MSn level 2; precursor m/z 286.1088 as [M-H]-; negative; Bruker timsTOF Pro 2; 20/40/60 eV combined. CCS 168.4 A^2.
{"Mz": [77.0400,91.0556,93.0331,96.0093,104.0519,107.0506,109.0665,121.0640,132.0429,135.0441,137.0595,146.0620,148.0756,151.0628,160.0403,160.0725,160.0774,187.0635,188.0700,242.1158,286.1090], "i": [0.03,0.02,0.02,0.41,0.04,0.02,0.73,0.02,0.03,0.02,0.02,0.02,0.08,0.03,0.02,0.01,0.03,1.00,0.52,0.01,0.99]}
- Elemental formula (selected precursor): C16H16NO4-
- Note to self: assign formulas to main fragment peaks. 187.0635 C11H9NO2-, 151.0628 C8H9NO2-, 148.0756 C9H10NO-, 109.0665 C7H9O-, 104.0519 C7H6N-
- What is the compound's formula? C16H17NO4
- Unsaturation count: 9
- Give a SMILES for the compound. Cc1ccc(CCC(=O)NCc2cccc(C(=O)O)c2)o1
